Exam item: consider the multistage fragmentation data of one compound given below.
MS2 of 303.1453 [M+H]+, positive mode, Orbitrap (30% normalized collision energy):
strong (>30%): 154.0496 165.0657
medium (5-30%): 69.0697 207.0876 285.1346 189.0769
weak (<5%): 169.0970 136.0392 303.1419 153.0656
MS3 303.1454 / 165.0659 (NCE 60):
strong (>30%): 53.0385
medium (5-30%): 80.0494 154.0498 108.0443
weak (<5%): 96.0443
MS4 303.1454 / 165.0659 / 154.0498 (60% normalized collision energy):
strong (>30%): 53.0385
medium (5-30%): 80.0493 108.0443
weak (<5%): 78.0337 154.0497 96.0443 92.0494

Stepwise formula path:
C15H19N4O3+, minus C7H10N2O gives C8H9N2O2+
1. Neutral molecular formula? C15H18N4O3
2. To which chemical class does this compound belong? Carboxylic acid derivatives
3. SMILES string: O=C(NCc1noc(C2CCCC2)n1)c1coc(C2CC2)n1
4. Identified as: N-[(5-cyclopentyl-1,2,4-oxadiazol-3-yl)methyl]-2-cyclopropyl-1,3-oxazole-4-carboxamide
